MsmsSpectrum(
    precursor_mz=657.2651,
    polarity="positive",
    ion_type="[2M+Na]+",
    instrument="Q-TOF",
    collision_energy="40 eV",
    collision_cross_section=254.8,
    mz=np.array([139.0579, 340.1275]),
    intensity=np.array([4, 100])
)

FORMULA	C16H19N3O4
GROUPS	amide, benzene ring, morpholine
SMILES	n1nc(C)oc1C1COCCN1C(=O)c1cccc(OCC)c1
